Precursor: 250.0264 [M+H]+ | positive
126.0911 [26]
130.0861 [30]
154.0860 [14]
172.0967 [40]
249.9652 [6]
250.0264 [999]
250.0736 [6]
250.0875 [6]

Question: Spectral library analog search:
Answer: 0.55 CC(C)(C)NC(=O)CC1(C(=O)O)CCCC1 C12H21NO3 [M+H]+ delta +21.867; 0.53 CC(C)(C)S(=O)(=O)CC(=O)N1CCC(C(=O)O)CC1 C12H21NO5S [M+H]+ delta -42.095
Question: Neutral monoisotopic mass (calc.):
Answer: 249.0193
Question: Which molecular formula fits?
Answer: C12H8ClNO3
Question: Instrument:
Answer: Orbitrap ID-X
Question: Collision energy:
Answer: NCE 20
